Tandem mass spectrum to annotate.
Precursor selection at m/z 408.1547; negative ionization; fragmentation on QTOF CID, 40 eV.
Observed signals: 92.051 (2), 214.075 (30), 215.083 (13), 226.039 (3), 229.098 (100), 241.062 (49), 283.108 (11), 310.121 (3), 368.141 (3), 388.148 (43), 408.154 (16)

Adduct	[M-H]-
Formula	C20H22F3N3O3
Smiles	C1(C(=O)Nc2cccc(-c3cc(OC)cc(OC)c3)n2)CCN(CC(F)(F)F)C1
